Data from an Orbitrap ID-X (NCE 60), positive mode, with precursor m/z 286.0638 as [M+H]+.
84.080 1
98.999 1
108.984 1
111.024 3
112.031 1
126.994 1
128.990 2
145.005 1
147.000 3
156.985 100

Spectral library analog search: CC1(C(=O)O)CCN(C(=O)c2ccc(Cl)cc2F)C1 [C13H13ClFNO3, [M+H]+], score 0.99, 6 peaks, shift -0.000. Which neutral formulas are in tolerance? C11H15ClF3NS (-0.2 ppm), C13H13ClFNO3 (-1.0 ppm), C8H14Cl2FN5O (+2.0 ppm), C9H14F2NO5P (-4.4 ppm); 20 CHNOPSFCl formulas within 5 ppm. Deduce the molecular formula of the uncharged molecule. C13H13ClFNO3. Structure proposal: O=C(O)C1CCCN(C(=O)c2cc(Cl)ccc2F)C1.
